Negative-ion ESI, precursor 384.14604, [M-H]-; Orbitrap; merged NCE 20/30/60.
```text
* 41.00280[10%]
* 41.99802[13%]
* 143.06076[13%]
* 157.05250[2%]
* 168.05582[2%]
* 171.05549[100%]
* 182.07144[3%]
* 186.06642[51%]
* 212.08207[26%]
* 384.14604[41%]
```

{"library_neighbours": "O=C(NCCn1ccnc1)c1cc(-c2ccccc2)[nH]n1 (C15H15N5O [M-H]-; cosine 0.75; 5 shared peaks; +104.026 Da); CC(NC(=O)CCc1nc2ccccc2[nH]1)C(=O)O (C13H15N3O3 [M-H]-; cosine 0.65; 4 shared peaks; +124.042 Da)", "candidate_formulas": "C22H19N5O2 (-1.4 ppm), C13H24F5NO6 (+2.4 ppm), C15H24FN7S2 (+3.8 ppm); 44 CHNOPSFCl formulas within 5 ppm", "formula": "C22H19N5O2", "diagnostic_ions": "41.99802 = cyanate", "smiles": "O=C(NCCn1nc(-c2ccccc2)ccc1=O)c1cc(-c2ccccc2)n[nH]1"}
